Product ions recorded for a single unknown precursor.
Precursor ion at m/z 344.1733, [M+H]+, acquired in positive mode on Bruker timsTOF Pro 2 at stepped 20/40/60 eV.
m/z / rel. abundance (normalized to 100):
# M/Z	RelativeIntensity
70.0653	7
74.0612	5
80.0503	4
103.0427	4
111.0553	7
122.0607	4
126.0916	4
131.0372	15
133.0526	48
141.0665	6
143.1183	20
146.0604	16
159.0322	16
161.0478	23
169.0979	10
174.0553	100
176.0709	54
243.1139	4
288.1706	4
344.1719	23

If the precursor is [M+H]+, then M = 344.1733 - 1.0073 = 343.1660 Da.
41 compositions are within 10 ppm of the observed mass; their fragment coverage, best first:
C17H21N5O3 +4.6 ppm, 100%
C12H22ClN9O +7.1 ppm, 100%
C11H22N9O2P +7.6 ppm, 100%
C14H23ClFN7 -7.9 ppm, 99%
C12H19F2N9O -5.9 ppm, 95%
Candidate C17H21N5O3 preferred (+4.6 ppm, RDBE 10); candidates such as C12H22ClN9O achieve the same coverage only with more heteroatom kinds.
Fragments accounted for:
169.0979 C8H13N2O2+, loss of C9H9N3O
161.0478 C7H5N4O+, loss of C10H17NO2
159.0322 C7H3N4O+, loss of C10H19NO2
143.1183 C7H15N2O+, loss of C10H7N3O2
141.0665 C6H9N2O2+, loss of C11H13N3O
133.0526 C6H5N4+, loss of C11H17NO3
131.0372 C6H3N4+, loss of C11H19NO3
111.0553 C5H7N2O+, loss of C12H15N3O2
70.0653 C4H8N+, loss of C13H14N4O3; pyrrolinium (proline/pyrrolidine immonium)
Annotated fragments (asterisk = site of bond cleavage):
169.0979 *C(=O)N1CCC2(CNCCO2)C1
143.1183 *N1CCC2(CNCCO2)C1
Formula C17H21N5O3 - structure COc1ccc(-n2cc(C(=O)N3CCC4(CNCCO4)C3)nn2)cc1.
